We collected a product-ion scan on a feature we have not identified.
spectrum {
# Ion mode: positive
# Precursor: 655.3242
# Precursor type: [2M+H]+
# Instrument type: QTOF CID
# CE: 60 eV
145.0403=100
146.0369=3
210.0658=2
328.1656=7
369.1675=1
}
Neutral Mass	327.1583
Precursor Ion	C36H43N6O6+
Fragments	328.1656 C18H22N3O3+; 145.0403 C8H5N2O+
Formula	C18H21N3O3
Rdbe	10
Groups	ester, amide, methoxy, pyridine, pyrrolidine, pyrazole
Smiles	COC(=O)C12CCCCC1CN(C(=O)c1cnn3ccccc13)C2
